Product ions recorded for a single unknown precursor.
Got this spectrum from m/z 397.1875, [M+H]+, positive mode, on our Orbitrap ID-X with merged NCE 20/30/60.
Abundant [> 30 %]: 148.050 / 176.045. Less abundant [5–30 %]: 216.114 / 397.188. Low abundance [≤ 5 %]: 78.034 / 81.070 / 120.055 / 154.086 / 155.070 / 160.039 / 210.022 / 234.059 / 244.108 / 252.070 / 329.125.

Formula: C21H24N4O4. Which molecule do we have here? 2-{3-CYCLOPENTYL-2-OXO-1H,2H,3H-IMIDAZO[4,5-B]PYRIDIN-1-YL}-N-(2,5-DIMETHOXYPHENYL)ACETAMIDE. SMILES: c1cnc2c(c1)n(CC(=O)Nc1cc(OC)ccc1OC)c(=O)n2C1CCCC1.
